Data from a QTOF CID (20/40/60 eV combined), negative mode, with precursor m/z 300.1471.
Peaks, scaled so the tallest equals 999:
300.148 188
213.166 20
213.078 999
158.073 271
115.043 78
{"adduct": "[M-H]-", "neutral_mass": "301.1539", "precursor_ion": "C15H18N5O2-", "fragments": "213.078 C11H9N4O-, 158.073 C9H8N3-", "neutral_losses": "C4H9NO (morpholine) to 213.078", "formula": "C15H19N5O2", "rdbe": "9", "groups": "urea; benzene ring; morpholine", "smiles": "O=C(NCCc1nc(-c2ccccc2)n[nH]1)N1CCOCC1", "name": "N-[2-(3-phenyl-1H-1,2,4-triazol-5-yl)ethyl]morpholine-4-carboxamide"}
